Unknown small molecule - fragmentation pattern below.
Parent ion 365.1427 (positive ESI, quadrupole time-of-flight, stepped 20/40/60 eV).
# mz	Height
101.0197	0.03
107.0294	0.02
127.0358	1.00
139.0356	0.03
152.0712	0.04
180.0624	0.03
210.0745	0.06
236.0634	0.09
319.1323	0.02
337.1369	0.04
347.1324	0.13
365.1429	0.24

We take [M+H]+, so the intact neutral weighs 365.1427 - 1.0073 = 364.1354 Da.
99 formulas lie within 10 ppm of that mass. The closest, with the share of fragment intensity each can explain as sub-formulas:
C10H18F2N10OS +0.1 ppm, 100%
C12H24N6O3S2 +0.8 ppm, 99%
C17H18F2N4O3 +2.0 ppm, 100%
Coverage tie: C17H18F2N4O3 and C10H18F2N10OS. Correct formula C17H18F2N4O3, mass error +2.0 ppm, RDBE 10.
Peak-by-peak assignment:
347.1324 C17H17F2N4O2+, loss of water (H2O)
236.0634 C11H8F2N3O+, loss of C6H11NO2
127.0358 C7H5F2+, loss of C10H14N4O3
The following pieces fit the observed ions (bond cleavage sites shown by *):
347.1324 *C(=O)C1CCCN(C(=O)c2nnn(Cc3ccc(F)cc3F)c2C)C1
236.0634 *C(=O)c1nnn(Cc2ccc(F)cc2F)c1C
127.0358 *Cc1ccc(F)cc1F
Answer: 1-{1-[(2,4-difluorophenyl)methyl]-5-methyl-1H-1,2,3-triazole-4-carbonyl}piperidine-3-carboxylic acid; C17H18F2N4O3; Cc1c(C(=O)N2CCCC(C(=O)O)C2)nnn1Cc1ccc(F)cc1F
